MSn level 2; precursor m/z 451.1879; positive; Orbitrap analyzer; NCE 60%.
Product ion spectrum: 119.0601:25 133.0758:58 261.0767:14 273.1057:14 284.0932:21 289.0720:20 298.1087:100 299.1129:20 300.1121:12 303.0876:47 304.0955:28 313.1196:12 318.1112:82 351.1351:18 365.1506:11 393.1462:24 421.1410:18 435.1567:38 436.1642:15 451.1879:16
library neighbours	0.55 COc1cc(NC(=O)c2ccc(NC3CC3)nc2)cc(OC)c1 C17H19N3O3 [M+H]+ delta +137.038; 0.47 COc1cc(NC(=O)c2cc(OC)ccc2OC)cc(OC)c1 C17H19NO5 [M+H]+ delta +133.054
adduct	[M+H]+
formula	C26H22N6O2
smiles	COc1cc(OC)cc(-n2c(N)c(-c3nc4ccccc4n3C)c3nc4ccccc4nc32)c1
